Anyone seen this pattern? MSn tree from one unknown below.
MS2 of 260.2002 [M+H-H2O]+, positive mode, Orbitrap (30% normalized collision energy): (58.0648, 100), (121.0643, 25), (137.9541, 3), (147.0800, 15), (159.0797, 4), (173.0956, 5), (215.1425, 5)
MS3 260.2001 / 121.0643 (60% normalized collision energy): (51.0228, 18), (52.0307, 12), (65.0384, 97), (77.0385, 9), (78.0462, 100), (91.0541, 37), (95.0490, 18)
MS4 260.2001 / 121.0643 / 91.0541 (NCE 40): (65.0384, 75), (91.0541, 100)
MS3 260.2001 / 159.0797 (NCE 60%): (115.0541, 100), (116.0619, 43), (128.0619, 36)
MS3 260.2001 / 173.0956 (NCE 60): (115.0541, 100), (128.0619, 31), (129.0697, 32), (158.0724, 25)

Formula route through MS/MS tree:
C17H26NO+, minus C9H17N gives C8H9O+, minus CH2O gives C7H7+
C17H26NO+, minus C6H15N gives C11H11O+
C17H26NO+, minus C5H13N gives C12H13O+
Formula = C17H27NO2
Smiles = C1CCCCC1(O)C(CN(C)C)c1ccc(OC)cc1
Name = venlafaxine
